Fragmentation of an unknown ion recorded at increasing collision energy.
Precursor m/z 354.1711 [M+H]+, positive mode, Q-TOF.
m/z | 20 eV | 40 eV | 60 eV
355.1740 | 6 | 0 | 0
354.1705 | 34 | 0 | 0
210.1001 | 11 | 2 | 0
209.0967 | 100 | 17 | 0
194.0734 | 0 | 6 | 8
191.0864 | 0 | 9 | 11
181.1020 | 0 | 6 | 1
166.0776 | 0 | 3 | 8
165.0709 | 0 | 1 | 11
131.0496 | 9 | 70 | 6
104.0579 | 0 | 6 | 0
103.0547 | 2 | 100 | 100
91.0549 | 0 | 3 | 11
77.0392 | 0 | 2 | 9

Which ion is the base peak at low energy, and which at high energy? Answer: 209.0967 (C15H13O+) and 103.0547 (C8H7+), respectively.
- Which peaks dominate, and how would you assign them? 209.0967 C15H13O+, 191.0864 C15H11+, 131.0496 C9H7O+, 103.0547 C8H7+, 91.0549 C7H7+
- Empirical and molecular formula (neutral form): C21H23NO4
- Annotation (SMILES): O=C(O)CC1CN(C(=O)c2ccccc2CCc2ccccc2)CCO1
- Chemical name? 2-{4-[2-(2-phenylethyl)benzoyl]morpholin-2-yl}acetic acid
